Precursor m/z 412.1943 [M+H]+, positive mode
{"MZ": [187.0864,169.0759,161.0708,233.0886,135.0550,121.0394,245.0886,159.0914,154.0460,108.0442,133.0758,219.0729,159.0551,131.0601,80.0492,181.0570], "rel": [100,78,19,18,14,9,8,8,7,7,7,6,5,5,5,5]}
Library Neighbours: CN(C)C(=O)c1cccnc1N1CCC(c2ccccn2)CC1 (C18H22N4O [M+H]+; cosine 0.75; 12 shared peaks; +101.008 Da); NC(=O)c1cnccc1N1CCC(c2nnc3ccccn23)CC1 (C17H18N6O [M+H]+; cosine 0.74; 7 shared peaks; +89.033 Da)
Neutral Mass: 411.1871
Formula: C22H23F2N5O
Fragments: 187.0864 C11H11N2O+, 169.0759 C11H9N2+, 161.0708 C9H9N2O+
Smiles: CN(C)C(=O)c1cccnc1N1CCC(c2ncc(-c3ccc(F)c(F)c3)[nH]2)CC1
Instrument: Orbitrap ID-X
Collision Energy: 60% (normalized)
